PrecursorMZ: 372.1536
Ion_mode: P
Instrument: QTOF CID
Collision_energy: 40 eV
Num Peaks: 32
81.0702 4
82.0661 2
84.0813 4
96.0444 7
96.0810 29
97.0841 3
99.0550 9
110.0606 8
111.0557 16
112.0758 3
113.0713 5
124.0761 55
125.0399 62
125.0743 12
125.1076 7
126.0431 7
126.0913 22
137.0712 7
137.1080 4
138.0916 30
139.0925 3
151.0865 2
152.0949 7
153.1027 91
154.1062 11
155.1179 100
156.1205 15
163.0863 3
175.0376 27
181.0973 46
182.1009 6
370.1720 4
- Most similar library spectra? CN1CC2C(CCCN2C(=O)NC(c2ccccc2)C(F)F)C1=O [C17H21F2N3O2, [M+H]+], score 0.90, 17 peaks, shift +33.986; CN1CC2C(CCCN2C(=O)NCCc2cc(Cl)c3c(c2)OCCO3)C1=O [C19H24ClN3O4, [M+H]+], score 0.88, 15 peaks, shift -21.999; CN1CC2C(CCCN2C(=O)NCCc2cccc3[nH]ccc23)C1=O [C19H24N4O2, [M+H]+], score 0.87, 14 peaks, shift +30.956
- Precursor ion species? [M+H]+
- Formula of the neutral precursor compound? C17H20F3N3O3
- From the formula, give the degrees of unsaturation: 8
- 2D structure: CN1CC2C(CCCN2C(=O)NCc2ccc(OC(F)F)c(F)c2)C1=O
